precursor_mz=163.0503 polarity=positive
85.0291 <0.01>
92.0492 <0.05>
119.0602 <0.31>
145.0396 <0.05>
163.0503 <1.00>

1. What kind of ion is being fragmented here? [M+H]+
2. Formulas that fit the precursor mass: C8H6N2O2 (+0.6 ppm)
3. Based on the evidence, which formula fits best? C8H6N2O2
4. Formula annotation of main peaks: 145.0396 C8H5N2O+; 119.0602 C7H7N2+
5. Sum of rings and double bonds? 7
6. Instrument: Orbitrap ID-X
7. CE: NCE 20%
